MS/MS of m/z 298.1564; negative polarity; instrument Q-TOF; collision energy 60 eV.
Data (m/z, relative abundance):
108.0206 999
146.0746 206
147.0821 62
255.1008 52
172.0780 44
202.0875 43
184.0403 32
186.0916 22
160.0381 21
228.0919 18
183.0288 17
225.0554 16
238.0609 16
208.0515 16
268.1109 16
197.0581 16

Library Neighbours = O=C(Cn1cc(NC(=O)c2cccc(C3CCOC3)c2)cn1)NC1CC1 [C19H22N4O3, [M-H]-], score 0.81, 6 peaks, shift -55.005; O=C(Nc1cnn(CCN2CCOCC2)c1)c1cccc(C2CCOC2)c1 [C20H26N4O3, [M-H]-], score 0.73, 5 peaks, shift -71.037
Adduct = [M-H]-
Formula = C17H21N3O2
Smiles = CC(C)n1cc(NC(=O)c2ccc3c(c2)CC(C)(C)O3)cn1
